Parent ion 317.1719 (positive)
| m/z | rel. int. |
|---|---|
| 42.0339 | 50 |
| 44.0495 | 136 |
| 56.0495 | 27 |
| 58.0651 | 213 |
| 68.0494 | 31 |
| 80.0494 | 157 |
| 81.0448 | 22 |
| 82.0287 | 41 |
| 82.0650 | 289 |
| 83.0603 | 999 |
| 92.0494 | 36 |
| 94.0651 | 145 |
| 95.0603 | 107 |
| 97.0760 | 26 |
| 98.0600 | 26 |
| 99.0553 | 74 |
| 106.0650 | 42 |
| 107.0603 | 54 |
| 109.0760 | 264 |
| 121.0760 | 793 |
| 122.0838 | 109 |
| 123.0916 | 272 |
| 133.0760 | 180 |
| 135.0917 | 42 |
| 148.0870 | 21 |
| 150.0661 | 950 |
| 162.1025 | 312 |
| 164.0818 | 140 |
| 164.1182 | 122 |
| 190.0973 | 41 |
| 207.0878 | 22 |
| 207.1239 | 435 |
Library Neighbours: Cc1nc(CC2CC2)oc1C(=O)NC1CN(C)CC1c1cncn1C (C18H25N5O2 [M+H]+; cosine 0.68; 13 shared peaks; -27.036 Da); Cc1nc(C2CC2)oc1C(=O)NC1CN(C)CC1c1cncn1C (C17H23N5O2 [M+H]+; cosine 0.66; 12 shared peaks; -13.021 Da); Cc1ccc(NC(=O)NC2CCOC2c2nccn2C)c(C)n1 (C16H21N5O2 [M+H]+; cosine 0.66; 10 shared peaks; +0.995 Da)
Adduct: [M+H]+
Formula: C15H20N6O2
Fragments: 207.1239 C10H15N4O+, 162.1025 C9H12N3+, 150.0661 C7H8N3O+, 123.0916 C7H11N2+, 121.0760 C7H9N2+, 109.0760 C6H9N2+, 83.0603 C4H7N2+, 82.0650 C5H8N+
Smiles: CN1CC(NC(=O)c2nc(C3CC3)no2)C(c2cncn2C)C1
Name: 3-cyclopropyl-N-[(3S,4R)-1-methyl-4-(1-methyl-1H-imidazol-5-yl)pyrrolidin-3-yl]-1,2,4-oxadiazole-5-carboxamide
Instrument: Orbitrap ID-X
Collision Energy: 60% (normalized)
